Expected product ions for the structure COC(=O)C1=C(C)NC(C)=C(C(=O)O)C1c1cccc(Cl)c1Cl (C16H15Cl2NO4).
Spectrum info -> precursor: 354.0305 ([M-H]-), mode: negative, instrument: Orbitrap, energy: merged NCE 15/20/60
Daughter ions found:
strong (>30%): 164.070 208.060
medium (5-30%): 105.057 108.045 149.047 150.055
